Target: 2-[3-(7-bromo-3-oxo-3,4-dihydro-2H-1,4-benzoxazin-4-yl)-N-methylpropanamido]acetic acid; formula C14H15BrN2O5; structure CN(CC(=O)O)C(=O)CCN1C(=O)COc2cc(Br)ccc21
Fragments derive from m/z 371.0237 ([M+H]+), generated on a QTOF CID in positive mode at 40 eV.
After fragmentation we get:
133.0536,"23";
184.9603,"61";
203.0579,"100";
211.9710,"999";
227.9649,"26";
239.9659,"519";
281.9758,"27"
